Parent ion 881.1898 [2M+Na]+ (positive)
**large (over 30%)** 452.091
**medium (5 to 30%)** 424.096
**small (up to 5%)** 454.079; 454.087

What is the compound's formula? C20H19N3O6S. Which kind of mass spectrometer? Bruker timsTOF Pro 2. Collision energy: 40 eV. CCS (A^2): 280.6.
